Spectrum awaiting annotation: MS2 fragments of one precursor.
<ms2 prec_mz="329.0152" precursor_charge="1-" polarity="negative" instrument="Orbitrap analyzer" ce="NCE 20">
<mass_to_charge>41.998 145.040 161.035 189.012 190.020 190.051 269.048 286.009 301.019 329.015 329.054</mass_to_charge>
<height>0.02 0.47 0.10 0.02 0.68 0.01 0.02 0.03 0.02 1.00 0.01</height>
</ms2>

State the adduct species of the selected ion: [M-H]-
Formula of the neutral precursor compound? C16H11ClN2O2S
Moieties: ketone; thioether; benzene ring; pyrimidine; aryl chloride
Inferred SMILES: O=C(CSc1nc(=O)c2ccccc2[nH]1)c1ccc(Cl)cc1
